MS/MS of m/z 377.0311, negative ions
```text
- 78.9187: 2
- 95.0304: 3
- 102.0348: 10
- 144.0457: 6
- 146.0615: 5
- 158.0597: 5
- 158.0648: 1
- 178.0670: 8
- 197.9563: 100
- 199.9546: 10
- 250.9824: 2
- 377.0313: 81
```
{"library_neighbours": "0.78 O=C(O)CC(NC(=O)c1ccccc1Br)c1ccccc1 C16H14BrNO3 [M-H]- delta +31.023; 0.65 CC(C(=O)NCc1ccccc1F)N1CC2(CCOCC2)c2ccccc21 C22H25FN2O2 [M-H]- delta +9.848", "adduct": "[M-H]-", "formula": "C17H16BrFN2O2", "fragments": "197.9563 C7H5BrNO-; 178.0670 C10H9FNO-; 102.0348 C7H4N-", "smiles": "O=C(CCNC(=O)c1ccc(Br)cc1)NCc1ccccc1F", "instrument": "Bruker timsTOF Pro 2", "collision_energy": "20/40/60 eV combined", "ccs": "179.2"}
